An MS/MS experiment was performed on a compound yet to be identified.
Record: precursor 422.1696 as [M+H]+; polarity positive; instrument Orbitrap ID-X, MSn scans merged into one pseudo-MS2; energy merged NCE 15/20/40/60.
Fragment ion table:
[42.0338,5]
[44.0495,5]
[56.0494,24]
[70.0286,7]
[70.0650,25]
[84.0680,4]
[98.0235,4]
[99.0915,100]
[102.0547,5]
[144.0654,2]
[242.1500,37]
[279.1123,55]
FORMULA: C18H24ClN7O3
SMILES: CCOC(=O)CCNC(=O)N1CCN(Cc2nnnn2-c2ccc(Cl)cc2)CC1
